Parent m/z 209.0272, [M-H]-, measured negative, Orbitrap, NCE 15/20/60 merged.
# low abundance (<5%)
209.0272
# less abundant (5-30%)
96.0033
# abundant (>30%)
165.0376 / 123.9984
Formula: C10H10O3S
Smiles: O=C(O)CC1CSc2ccccc2O1
